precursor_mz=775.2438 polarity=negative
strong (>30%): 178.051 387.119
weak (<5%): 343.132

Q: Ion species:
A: [2M-H]-
Q: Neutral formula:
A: C19H20N2O7
Q: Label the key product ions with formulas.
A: 178.051 C9H8NO3-
Q: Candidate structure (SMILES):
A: COc1ccc(N2CC(C(=O)NCc3ccc(C(=O)O)o3)CC2=O)cc1OC
Q: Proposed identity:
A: 5-({[1-(3,4-dimethoxyphenyl)-5-oxopyrrolidin-3-yl]formamido}methyl)furan-2-carboxylic acid
Q: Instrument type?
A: Bruker timsTOF Pro 2
Q: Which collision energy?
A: 40 eV
Q: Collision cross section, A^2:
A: 268.3
